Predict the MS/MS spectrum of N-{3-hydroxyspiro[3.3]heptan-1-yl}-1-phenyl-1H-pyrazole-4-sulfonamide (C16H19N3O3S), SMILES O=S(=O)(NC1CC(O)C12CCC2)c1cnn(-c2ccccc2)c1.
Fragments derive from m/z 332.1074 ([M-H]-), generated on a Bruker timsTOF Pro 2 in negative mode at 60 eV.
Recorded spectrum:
+++ (above 30% of base peak) at m/z 77.965, 92.049, 141.046, 143.063.
++ (5-30%) at m/z 116.051, 117.046, 147.057.
+ (below 5%) at m/z 141.985.
